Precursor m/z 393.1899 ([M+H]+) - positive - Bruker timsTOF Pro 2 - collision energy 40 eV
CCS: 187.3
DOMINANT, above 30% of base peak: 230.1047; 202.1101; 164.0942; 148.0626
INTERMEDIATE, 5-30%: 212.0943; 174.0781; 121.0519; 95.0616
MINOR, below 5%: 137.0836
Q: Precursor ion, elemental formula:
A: C18H21N10O+
Q: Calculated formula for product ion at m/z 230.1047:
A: C11H12N5O+
Q: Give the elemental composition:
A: C18H20N10O
Q: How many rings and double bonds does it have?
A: 14
Q: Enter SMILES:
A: CN(C)c1cnc(-c2noc(C3CCN(c4ccc5nncn5n4)CC3)n2)cn1
